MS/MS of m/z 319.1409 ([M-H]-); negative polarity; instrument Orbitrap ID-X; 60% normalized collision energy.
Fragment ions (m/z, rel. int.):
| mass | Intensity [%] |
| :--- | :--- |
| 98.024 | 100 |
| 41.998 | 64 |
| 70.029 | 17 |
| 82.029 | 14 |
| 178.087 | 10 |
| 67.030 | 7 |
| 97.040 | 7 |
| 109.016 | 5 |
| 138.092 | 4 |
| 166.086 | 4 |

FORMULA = C15H20N4O4
SMILES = O=C(O)Cn1cc(NC(=O)C2CC(=O)N(C3CCCC3)C2)cn1
